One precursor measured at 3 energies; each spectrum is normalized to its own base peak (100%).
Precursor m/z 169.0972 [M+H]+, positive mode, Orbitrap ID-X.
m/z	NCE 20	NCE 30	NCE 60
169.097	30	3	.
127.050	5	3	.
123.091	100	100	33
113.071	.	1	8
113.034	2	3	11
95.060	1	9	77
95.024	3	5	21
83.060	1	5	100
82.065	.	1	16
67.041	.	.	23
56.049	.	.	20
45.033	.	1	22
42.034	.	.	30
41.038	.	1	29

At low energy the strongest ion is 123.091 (C7H11N2+), but at high energy 83.060 (C4H7N2+) outgrows it.
Main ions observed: 123.091 C7H11N2+; 95.060 C5H7N2+; 95.024 C4H3N2O+; 83.060 C4H7N2+; 45.033 C2H5O+; 41.038 C3H5+
Molecular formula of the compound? C8H12N2O2
SMILES: CCC(C(=O)O)n1nccc1C
